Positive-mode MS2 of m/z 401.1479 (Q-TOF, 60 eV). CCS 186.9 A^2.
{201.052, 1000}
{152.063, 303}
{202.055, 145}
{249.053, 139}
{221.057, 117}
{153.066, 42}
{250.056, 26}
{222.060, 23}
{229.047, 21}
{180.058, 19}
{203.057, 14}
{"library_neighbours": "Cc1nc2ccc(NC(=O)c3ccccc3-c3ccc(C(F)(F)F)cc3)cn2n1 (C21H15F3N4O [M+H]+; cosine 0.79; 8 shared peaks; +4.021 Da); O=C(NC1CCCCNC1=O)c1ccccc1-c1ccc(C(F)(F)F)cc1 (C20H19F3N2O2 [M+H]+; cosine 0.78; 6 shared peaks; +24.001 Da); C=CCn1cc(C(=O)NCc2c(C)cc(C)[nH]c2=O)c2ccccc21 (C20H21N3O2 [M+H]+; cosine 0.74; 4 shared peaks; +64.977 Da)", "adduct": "[M+H]+", "formula": "C22H19F3N2O2", "precursor_ion": "C22H20F3N2O2+", "groups": "amide, benzene ring, trifluoromethyl", "smiles": "C1CCc2onc(CNC(=O)c3ccccc3-c3ccc(C(F)(F)F)cc3)c2C1", "name": "N-[(4,5,6,7-tetrahydro-1,2-benzoxazol-3-yl)methyl]-4'-(trifluoromethyl)-[1,1'-biphenyl]-2-carboxamide"}
